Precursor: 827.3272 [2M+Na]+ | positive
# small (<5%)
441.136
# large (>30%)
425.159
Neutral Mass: 402.1692
Formula: C23H22N4O3
Fragments: 425.159 C23H22N4NaO3+
Instrument: Bruker timsTOF Pro 2
Collision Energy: 20/40/60 eV combined
Ccs: 270.7
